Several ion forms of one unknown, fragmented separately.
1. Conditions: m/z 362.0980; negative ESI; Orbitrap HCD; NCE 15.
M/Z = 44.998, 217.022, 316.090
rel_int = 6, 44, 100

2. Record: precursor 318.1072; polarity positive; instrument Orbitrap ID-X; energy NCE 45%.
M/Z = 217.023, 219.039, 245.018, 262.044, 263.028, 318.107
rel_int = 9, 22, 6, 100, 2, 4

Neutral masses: 317.0998 from 362.0980 as [M+HCOO]-; 317.0999 from 318.1072 as [M+H]+.
Question: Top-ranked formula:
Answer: C16H16FN3OS
Question: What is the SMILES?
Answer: CC(C)(C)NC(=O)c1csc2nc(-c3ccc(F)cc3)cn12
